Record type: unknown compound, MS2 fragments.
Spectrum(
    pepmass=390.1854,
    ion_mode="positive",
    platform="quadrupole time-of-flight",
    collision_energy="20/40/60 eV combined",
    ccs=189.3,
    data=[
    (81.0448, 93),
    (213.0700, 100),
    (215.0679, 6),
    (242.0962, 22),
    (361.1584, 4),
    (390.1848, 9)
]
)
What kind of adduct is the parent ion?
[M+H]+
Precursor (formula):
C20H28N3O3S+
Peak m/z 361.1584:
C19H25N2O3S+
Neutral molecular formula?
C20H27N3O3S
Translate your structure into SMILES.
CC1(n2cc(CNCC3CCOC3c3ccccc3)cn2)CCS(=O)(=O)C1
